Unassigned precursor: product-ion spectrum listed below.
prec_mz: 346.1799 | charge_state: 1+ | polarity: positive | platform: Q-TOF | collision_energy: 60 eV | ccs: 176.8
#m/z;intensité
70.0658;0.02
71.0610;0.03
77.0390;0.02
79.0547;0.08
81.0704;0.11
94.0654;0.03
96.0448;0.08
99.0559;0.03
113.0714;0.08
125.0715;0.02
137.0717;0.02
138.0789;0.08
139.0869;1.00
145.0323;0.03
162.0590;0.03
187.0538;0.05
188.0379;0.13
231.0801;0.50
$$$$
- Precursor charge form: [M+H]+
- Formula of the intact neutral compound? C15H27N3O4S
- Annotated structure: C1(C)(C)COCCN1CCNC(=O)N1CC2CCS(=O)(=O)C2C1
